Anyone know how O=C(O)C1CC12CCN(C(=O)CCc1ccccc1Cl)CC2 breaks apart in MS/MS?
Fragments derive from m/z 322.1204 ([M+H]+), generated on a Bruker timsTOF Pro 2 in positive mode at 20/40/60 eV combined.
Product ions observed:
30-100%: 138.0920 [C8H12NO+], 139.0314 [C8H8Cl+], 322.1209 [C17H21ClNO3+], 103.0544 [C8H7+], 156.1027 [C8H14NO2+]. 5-30%: 304.1103 [C17H19ClNO2+], 125.0158 [C7H6Cl+], 109.0650 [C7H9O+], 110.0968 [C7H12N+], 81.0699 [C6H9+], 77.0388 [C6H5+], 93.0700 [C7H9+], 79.0542 [C6H7+]. 0-5%: 276.1156 [C16H19ClNO+], 91.0543 [C7H7+], 121.0651 [C8H9O+], 120.0813 [C8H10N+].
Collision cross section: 173.1
